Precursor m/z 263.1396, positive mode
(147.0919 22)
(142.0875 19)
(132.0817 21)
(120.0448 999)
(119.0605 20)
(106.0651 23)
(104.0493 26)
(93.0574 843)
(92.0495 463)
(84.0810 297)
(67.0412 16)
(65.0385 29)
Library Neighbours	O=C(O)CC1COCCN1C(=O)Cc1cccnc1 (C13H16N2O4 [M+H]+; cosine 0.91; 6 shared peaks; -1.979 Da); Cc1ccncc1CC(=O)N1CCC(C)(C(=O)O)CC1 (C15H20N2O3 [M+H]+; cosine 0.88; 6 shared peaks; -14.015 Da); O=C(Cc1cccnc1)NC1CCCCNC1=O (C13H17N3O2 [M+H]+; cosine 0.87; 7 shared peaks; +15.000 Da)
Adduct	[M+H]+
Neutral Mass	262.1317
Formula	C14H18N2O3
Fragments	120.0448 C7H6NO+, 93.0574 C6H7N+, 92.0495 C6H6N+, 84.0810 C5H10N+
Smiles	COC(=O)C(C)N(C(=O)Cc1cccnc1)C1CC1
Instrument	Bruker timsTOF Pro 2
Collision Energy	40 eV
Ccs	161.9
